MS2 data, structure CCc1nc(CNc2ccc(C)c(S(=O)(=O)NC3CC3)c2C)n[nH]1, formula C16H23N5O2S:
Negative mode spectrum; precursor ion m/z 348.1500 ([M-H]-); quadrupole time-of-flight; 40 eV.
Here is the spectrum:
strong (>30%): 106.0669 109.0652 184.0437 [C8H10NO2S-] 228.1381 239.0861 [C11H15N2O2S-]
medium (5-30%): 63.9628 [O2S-] 119.0736 [C8H9N-] 120.0131 [C3H6NO2S-] 120.0813 [C8H10N-] 131.0622 173.1072 227.1302 [C13H15N4-]
weak (<5%): 64.9711 [HO2S-] 119.0040 145.0768 175.1243
Ion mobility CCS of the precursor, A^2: 178.6
